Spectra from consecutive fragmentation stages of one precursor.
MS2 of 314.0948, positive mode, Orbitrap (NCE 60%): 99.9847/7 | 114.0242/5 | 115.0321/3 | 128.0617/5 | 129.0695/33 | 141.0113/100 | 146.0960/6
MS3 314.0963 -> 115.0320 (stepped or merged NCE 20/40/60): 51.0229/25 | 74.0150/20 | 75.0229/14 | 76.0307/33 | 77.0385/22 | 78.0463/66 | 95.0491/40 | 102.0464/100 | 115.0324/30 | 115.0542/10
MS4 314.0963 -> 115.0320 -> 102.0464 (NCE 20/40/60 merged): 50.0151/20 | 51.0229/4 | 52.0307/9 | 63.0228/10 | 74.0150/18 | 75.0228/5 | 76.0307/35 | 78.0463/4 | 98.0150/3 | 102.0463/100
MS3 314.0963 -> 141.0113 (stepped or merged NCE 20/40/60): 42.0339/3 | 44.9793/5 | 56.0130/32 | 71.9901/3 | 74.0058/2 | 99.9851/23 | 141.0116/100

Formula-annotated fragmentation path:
C16H16N3O2S+ -(C12H9NO2)-> C4H7N2S+
C16H16N3O2S+ -(C11H11NO)-> C5H5N2OS+
Precursor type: [M+H]+. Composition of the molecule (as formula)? C16H15N3O2S. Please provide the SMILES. Cc1cc(N2C(=O)C3CCC(c4ccccc4)N3C2=O)sn1.
